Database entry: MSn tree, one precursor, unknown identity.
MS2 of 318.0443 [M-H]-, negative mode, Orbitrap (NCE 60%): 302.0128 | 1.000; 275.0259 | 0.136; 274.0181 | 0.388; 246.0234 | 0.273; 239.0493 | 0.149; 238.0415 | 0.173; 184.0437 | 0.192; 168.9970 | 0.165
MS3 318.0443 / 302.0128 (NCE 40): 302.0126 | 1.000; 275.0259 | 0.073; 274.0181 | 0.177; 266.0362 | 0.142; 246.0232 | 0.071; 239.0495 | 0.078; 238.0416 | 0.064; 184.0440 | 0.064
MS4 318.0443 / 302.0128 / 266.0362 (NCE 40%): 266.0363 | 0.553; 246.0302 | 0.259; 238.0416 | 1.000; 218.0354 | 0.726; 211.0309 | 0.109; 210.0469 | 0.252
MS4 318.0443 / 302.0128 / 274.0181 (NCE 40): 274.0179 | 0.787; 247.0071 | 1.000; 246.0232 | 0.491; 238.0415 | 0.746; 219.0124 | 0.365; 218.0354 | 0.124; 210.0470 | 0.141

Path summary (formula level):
C15H10ClFN3O2-, minus CH4 gives C14H6ClFN3O2-, minus ClH gives C14H5FN3O2-
C15H10ClFN3O2-, minus CH4 gives C14H6ClFN3O2-, minus CO gives C13H6ClFN3O-
{"formula": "C15H11ClFN3O2", "class": "Diazanaphthalenes / Benzodiazines", "smiles": "COc1cc2ncnc(Nc3ccc(F)c(Cl)c3)c2cc1O"}
